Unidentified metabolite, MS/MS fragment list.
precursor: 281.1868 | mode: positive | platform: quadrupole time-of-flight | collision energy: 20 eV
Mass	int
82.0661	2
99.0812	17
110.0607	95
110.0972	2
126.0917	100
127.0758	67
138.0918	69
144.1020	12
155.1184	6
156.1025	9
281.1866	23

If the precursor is [M+H]+, then M = 281.1868 - 1.0073 = 280.1795 Da.
14 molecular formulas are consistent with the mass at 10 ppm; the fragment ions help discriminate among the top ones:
C15H24N2O3 +3.0 ppm, 95%
C9H25N6O2P +6.6 ppm, 77%
C8H21FN8O2 +8.5 ppm, 52%
C15H24N2O3 (+3.0 ppm, RDBE 5) gives the best fit to the product ions.
With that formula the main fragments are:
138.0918 C8H12NO+, loss of C7H13NO2
127.0758 C7H11O2+, loss of C8H14N2O
126.0917 C7H12NO+, loss of C8H13NO2
110.0607 C6H8NO+, loss of C9H17NO2
99.0812 C6H11O+, loss of C9H14N2O2
Formula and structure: C15H24N2O3; CCc1noc(CC)c1CNC(=O)C1CCCOC1C
